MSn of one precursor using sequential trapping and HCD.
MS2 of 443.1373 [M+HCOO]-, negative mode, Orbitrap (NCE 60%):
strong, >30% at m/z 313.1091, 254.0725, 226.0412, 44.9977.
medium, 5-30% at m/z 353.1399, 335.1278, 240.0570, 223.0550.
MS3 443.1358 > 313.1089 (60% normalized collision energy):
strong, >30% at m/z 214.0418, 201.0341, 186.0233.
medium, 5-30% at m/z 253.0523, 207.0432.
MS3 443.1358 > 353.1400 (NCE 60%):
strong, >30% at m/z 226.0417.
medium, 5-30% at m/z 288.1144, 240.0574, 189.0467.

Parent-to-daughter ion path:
C21H20FN4O6- -(C2H2O4)-> C19H18FN4O2-
Formula: C20H19FN4O4. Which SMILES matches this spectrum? N#Cc1c(N2CC3NCCOC3C2)c(F)cc2c(=O)c(C(=O)O)cn(C3CC3)c12. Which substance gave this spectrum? Finafloxacin.
